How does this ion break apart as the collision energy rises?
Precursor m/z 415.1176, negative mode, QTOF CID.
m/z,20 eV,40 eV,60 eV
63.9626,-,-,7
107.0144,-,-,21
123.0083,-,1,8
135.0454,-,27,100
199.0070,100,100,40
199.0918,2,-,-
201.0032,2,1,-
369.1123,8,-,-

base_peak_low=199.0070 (C8H7O4S-); base_peak_high=135.0454 (C8H7O2-)
adduct: [M+HCOO]-
fragments: 199.0070 C8H7O4S-; 135.0454 C8H7O2-; 107.0144 C6H3O2-
formula: C16H22N2O6S
smiles: O=S(=O)(CCC(=O)NCC(=O)NC(C)C)c1ccc2c(c1)OCCO2
